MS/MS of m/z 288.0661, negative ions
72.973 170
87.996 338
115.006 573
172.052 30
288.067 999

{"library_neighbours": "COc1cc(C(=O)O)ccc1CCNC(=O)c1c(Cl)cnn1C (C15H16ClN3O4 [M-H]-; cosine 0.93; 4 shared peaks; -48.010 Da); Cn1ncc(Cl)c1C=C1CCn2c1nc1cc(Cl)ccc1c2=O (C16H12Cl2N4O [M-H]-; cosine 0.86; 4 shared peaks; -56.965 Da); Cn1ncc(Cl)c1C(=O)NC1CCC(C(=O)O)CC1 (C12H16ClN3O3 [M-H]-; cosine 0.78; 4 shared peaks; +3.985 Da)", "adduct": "[M-H]-", "neutral_mass": "289.0730", "formula": "C13H12ClN5O", "fragments": "172.052 C9H6N3O-; 115.006 C4H4ClN2-", "rdbe": "10", "smiles": "Cn1ncc(Cl)c1C(=O)Nc1nc2ccccc2n1C", "instrument": "Bruker timsTOF Pro 2", "collision_energy": "stepped 20/40/60 eV", "ccs": "164.8"}
